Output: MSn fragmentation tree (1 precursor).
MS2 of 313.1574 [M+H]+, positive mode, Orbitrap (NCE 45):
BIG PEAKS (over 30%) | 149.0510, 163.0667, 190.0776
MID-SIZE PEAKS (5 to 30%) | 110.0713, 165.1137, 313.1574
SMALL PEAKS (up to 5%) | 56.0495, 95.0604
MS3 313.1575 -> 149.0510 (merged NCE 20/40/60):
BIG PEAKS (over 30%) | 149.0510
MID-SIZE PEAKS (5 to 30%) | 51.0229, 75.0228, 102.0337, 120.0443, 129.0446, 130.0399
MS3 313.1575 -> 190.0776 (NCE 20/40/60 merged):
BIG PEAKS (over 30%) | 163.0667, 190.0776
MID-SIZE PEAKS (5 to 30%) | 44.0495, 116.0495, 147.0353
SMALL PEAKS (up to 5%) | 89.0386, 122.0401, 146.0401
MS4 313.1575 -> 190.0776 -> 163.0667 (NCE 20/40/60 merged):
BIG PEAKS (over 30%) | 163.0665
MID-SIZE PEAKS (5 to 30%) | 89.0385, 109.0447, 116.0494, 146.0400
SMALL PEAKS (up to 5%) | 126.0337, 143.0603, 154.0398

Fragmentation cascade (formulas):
C16H18FN6+ -(C8H12N4)-> C8H6FN2+
C16H18FN6+ -(C6H9N3)-> C10H9FN3+ -(CHN)-> C9H8FN2+
formula	C16H17FN6
smiles	Cn1cc(N2CCN(c3ncnc4c(F)cccc34)CC2)cn1
name	8-fluoro-4-[4-(1-methyl-1H-pyrazol-4-yl)piperazin-1-yl]quinazoline
